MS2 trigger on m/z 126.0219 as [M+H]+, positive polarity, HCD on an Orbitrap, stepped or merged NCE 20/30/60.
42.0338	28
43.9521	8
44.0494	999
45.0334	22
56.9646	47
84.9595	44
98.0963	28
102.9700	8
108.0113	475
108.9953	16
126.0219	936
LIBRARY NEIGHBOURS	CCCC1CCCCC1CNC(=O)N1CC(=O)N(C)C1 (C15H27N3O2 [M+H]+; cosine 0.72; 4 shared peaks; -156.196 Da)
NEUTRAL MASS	125.0147
FORMULA	C2H7NO3S
NEUTRAL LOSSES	H2O (water) to 108.0113
CLASS	Organic sulfonic acids and derivatives / Organosulfonic acids and derivatives
SMILES	NCCS(=O)(=O)O
NAME	taurine
REPORTED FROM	Homo sapiens, Artemisia herba-alba, among others
